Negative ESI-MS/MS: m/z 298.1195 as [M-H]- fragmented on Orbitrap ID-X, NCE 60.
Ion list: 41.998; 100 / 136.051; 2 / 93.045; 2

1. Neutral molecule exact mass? 299.1270
2. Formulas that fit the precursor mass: C16H17N3O3 (-0.7 ppm), C13H21ClF3NO (+1.3 ppm), C8H21N5O5S (+1.5 ppm), C11H18ClN7O (+2.1 ppm), C10H18N7O2P (+2.7 ppm); 16 CHNOPSFCl formulas within 5 ppm
3. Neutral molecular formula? C16H17N3O3
4. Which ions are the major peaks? 41.998 CNO-
5. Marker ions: 41.998 = cyanate
6. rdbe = 10
7. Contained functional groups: carboxylic acid, amide, benzene ring, pyrimidine
8. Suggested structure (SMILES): Cc1cc(C(=O)NCC(Cc2ccccc2)C(=O)O)ncn1
